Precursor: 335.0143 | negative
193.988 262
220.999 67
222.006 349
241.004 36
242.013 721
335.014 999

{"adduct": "[M-H]-", "candidate_formulas": "C12H11F3N2O2S2 (+0.5 ppm), C20H7F3S (-1.4 ppm), C14H16Cl2FO2P (-9.9 ppm); 118 CHNOPSFCl formulas within 10 ppm", "formula": "C12H11F3N2O2S2", "fragments": "241.004 C10H4F3N2S-, 220.999 C10H3F2N2S-", "smiles": "CCS(=O)(=O)Nc1ncc(Cc2ccc(F)c(F)c2F)s1", "name": "N-{5-[(2,3,4-trifluorophenyl)methyl]-1,3-thiazol-2-yl}ethane-1-sulfonamide", "instrument": "Bruker timsTOF Pro 2", "collision_energy": "20 eV", "ccs": "181.2"}
